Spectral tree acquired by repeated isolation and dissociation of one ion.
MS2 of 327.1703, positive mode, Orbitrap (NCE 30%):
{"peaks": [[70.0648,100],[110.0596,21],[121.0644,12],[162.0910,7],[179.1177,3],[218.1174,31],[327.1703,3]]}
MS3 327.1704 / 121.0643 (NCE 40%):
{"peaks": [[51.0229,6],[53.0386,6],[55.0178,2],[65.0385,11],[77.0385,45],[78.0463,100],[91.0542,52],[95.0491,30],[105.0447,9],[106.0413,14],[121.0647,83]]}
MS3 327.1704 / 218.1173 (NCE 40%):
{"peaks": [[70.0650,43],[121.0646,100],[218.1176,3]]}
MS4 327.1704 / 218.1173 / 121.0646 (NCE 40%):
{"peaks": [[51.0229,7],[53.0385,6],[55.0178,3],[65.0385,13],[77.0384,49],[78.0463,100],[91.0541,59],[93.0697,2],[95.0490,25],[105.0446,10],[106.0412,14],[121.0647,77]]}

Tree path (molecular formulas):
C19H23N2O3+, minus C11H14N2O2 gives C8H9O+
C19H23N2O3+, minus C6H7NO gives C13H16NO2+, minus C5H7NO gives C8H9O+
Adduct: [M+H]+
Formula: C19H22N2O3
Smiles: COc1ccc(CC(=O)N2CCC(Oc3ccc(C)cn3)C2)cc1
